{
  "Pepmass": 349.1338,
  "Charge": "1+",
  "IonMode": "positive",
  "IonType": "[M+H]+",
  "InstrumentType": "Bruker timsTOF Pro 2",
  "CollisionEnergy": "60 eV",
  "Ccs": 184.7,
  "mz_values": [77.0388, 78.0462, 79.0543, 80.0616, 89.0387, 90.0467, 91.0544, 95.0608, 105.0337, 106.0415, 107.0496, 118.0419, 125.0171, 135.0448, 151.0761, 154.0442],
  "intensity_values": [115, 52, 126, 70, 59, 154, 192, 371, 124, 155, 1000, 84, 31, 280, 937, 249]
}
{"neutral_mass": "348.1256", "formula": "C16H20N4O3S", "precursor_ion": "C16H21N4O3S+", "fragments": "154.0442 C6H8N3S+, 151.0761 C9H11O2+, 135.0448 C8H7O2+, 107.0496 C7H7O+, 95.0608 C5H7N2+", "diagnostic_ions": "107.0496 = hydroxybenzyl, 91.0544 = benzyl/tropylium, 77.0388 = phenyl", "smiles": "COc1ccc(CNC(=O)CSc2nc(C)cc(N)n2)cc1OC"}
